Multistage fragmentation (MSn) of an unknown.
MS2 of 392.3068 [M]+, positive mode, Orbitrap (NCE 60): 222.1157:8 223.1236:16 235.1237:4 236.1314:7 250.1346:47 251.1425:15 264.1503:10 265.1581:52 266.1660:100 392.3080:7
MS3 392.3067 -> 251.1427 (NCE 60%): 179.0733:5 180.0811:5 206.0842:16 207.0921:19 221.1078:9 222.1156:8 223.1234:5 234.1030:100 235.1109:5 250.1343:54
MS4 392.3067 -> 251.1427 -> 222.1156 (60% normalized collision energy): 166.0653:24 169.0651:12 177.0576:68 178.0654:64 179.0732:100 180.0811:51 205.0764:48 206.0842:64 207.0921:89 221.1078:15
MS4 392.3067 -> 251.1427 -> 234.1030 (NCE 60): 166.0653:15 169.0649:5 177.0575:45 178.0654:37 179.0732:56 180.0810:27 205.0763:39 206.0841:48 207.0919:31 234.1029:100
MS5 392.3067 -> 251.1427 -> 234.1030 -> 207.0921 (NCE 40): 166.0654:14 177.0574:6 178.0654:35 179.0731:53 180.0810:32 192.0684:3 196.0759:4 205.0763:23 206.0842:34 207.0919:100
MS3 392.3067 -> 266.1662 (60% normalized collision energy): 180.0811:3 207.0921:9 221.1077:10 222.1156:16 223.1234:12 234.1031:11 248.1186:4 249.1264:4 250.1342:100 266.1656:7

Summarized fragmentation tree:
C26H38N3+ -(C10H21)-> C16H17N3+ -(CH3N)-> C15H14N2+
C26H38N3+ -(C10H21)-> C16H17N3+ -(CH5)-> C15H12N3+ -(CHN)-> C14H11N2+
C26H38N3+ -(C9H18)-> C17H20N3+
Molecular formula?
C26H38N3+
Compound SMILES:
CCCCCCCCC[n+]1c2cc(N(C)C)ccc2cc2ccc(N(C)C)cc21
What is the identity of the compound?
3,6-Bis(dimethylamino)-10-nonylacridinium
